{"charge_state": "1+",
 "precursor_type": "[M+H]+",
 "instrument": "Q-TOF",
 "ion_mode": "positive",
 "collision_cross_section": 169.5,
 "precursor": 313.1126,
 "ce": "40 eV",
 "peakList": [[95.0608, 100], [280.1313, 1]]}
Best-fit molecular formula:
C16H16N4OS
Propose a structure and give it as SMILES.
Cc1c(-c2ccccc2)[nH]c(SCc2nccn2C)nc1=O
Common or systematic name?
5-methyl-2-{[(1-methyl-1H-imidazol-2-yl)methyl]sulfanyl}-6-phenyl-1,4-dihydropyrimidin-4-one
